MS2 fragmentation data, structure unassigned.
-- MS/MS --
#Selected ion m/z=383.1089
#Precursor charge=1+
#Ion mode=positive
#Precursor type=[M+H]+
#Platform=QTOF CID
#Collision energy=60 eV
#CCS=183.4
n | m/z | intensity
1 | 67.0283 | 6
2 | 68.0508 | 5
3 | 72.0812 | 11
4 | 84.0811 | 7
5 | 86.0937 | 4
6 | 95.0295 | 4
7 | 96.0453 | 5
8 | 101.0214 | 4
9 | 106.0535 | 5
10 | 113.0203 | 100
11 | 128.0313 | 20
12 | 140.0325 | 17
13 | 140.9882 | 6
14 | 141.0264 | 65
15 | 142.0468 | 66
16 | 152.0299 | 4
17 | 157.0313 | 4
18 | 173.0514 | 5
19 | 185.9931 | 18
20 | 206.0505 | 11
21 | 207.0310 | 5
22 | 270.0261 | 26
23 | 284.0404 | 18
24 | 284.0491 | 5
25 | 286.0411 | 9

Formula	C17H17ClF2N4O2
Groups	lactam; aniline nitrogen; benzene ring; aryl fluoride; aryl chloride
Smiles	C1(=O)CN(c2cnn(-c3ccc(F)cc3F)c(=O)c2Cl)CCCN1CC
